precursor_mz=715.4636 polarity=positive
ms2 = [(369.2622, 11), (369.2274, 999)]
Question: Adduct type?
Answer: [2M+Na]+
Question: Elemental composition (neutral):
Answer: C19H30N4O2
Question: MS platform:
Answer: Bruker timsTOF Pro 2
Question: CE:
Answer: 40 eV
Question: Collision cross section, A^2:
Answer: 280.2
